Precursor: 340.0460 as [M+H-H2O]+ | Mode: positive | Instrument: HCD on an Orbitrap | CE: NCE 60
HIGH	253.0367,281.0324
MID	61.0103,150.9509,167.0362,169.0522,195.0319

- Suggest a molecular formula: C17H11NO8
- Assigned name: Aristolochic acid d
- Give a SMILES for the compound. COc1cc(O)cc2c1cc([N+](=O)[O-])c1c(C(=O)O)cc3c(c12)OCO3
